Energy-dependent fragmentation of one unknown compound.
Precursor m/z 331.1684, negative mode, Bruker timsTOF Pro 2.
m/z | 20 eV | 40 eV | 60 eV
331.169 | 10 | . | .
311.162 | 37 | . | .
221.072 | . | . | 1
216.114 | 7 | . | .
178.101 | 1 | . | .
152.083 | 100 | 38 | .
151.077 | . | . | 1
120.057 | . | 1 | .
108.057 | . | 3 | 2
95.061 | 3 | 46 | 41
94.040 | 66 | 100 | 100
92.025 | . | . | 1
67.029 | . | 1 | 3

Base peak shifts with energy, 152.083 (C7H10N3O-) first, then 94.040 (C4H4N3-) at the top of the ramp.
Adduct	[M-H]-
Fragments	311.162 C16H19N6O-, 152.083 C7H10N3O-, 95.061 C5H7N2-, 94.040 C4H4N3-
Formula	C16H21FN6O
Smiles	CCc1cc(C(=O)N(C)CC2CC(F)CN2c2ccncn2)[nH]n1
